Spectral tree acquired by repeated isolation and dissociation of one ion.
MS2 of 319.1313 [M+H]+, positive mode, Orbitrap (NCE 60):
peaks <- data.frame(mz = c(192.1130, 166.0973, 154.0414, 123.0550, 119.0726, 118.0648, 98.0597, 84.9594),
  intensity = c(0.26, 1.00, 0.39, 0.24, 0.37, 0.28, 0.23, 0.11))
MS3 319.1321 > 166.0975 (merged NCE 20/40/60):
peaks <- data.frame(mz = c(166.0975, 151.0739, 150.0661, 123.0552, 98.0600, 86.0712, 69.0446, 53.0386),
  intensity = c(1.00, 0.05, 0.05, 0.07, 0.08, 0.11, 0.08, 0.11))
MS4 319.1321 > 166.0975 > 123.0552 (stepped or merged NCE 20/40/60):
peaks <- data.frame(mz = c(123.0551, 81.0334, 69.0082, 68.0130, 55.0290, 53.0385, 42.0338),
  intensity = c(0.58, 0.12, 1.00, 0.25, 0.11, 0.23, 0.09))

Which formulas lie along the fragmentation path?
C16H20ClN4O+ -(C8H8ClN)-> C8H12N3O+ -(C2H5N)-> C6H7N2O+
1. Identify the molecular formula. C16H19ClN4O
2. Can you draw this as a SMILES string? CCc1cc(=O)nc(N2CCN(c3ccccc3Cl)CC2)[nH]1
